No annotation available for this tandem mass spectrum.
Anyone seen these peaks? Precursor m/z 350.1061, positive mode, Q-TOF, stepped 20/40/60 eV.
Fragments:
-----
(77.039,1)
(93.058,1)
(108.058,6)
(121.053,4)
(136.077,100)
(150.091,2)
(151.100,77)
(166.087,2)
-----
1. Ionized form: [M+H]+
2. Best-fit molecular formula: C17H19NO5S
3. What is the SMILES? c1cc(CC(=O)O)ccc1S(=O)(=O)N(CC)c1cccc(OC)c1
